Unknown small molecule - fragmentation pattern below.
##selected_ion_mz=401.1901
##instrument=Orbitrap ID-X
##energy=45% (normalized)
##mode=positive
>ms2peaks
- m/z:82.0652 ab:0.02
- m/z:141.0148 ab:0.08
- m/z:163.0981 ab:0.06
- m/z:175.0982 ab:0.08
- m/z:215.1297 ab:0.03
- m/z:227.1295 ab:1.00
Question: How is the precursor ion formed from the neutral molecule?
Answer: [M+H]+
Question: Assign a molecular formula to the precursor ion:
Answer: C20H23F2N6O+
Question: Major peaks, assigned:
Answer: 227.1295 C13H15N4+; 175.0982 C9H11N4+; 163.0981 C8H11N4+; 141.0148 C7H3F2O+
Question: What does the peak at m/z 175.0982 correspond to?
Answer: C9H11N4+
Question: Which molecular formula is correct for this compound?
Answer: C20H22F2N6O
Question: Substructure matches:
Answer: amide; primary amine; aniline nitrogen; benzene ring; pyrrolidine; pyrimidine; aryl fluoride
Question: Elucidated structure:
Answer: CCc1c[nH]c2ncnc(N3CCC(N)(CNC(=O)c4ccc(F)cc4F)C3)c12
